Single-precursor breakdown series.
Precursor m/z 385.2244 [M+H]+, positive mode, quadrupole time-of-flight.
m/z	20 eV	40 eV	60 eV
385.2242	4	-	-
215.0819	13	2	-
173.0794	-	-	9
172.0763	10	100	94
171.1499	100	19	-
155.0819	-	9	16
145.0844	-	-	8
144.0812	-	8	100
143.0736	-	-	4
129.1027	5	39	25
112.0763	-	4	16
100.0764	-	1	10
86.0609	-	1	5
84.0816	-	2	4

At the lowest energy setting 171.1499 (C9H19N2O+) is the base peak; at the highest, 144.0812 (C10H10N+) is.
Fragments	215.0819 C12H11N2O2+, 172.0763 C11H10NO+, 171.1499 C9H19N2O+, 155.0819 C7H11N2O2+, 144.0812 C10H10N+, 129.1027 C6H13N2O+, 112.0763 C6H10NO+, 100.0764 C5H10NO+
Formula	C21H28N4O3
Smiles	CC1CC(N2CCOCC2)CN1C(=O)NCc1cc2ccccc2n(C)c1=O
Name	2-methyl-N-[(1-methyl-2-oxo-1,2-dihydroquinolin-3-yl)methyl]-4-(morpholin-4-yl)pyrrolidine-1-carboxamide
